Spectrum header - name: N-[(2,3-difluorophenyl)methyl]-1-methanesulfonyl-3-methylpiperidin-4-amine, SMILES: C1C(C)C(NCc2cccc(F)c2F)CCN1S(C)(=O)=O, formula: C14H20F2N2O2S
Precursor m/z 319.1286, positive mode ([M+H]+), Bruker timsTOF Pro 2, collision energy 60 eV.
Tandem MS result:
over 30%	98.0968 127.0359
5 to 30%	79.0546 80.0497 81.0574 82.0654 96.0813 101.0201 107.0297
up to 5%	70.0655 77.0392 81.0703 83.0732 94.0658
Ion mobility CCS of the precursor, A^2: 166.3
